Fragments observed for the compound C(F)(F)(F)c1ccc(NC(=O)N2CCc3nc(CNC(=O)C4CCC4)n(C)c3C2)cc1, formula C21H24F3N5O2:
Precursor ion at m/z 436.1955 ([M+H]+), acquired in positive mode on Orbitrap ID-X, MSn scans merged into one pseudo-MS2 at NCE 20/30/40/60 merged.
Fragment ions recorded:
ProductMz  Relative annotation
-----------------------------
  148.087       100  C8H10N3+
  249.171        75 C13H21N4O+
  436.195        58 C21H25F3N5O2+
  150.102        53  C8H12N3+
  147.079        35   C8H9N3+
  132.056        31   C7H6N3+
   79.042        21
  337.127        20 C16H16F3N4O+
  121.076        17   C7H9N2+
  109.076        16   C6H9N2+
  146.071         8   C8H8N3+
  123.092         6  C7H11N2+
   55.054         5     C4H7+
   81.057         5
  138.102         5  C7H12N3+
  110.084         4
